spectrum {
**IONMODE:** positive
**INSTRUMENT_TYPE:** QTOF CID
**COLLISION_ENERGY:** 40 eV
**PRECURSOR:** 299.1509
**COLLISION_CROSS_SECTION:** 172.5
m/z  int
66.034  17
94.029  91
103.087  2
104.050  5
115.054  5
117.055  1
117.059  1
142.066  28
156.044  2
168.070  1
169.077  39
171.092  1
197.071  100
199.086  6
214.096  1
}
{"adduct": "[M+H]+", "formula": "C16H18N4O2", "precursor_ion": "C16H19N4O2+", "fragments": "199.086 C12H11N2O+, 197.071 C12H9N2O+, 169.077 C11H9N2+, 94.029 C5H4NO+, 66.034 C4H4N+", "name": "2-[N-ethyl-1-(4-methyl-2-phenylpyrimidin-5-yl)formamido]acetamide", "smiles": "CCN(CC(N)=O)C(=O)c1cnc(-c2ccccc2)nc1C"}
